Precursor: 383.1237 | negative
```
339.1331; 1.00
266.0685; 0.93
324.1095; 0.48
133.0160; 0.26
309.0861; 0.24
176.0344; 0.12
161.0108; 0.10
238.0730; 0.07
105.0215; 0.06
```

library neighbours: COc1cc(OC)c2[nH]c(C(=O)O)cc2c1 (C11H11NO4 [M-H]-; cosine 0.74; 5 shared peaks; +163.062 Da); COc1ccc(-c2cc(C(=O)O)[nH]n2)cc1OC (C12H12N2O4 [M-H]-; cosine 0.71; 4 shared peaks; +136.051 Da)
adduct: [M-H]-
formula: C20H20N2O6
fragments: 339.1331 C19H19N2O4-; 324.1095 C18H16N2O4-; 309.0861 C17H13N2O4-; 176.0344 C9H6NO3-
smiles: COc1cc2cc(C(=O)NC(C(=O)O)c3ccccc3)[nH]c2c(OC)c1OC
instrument: Orbitrap ID-X
collision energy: merged NCE 15/20/60
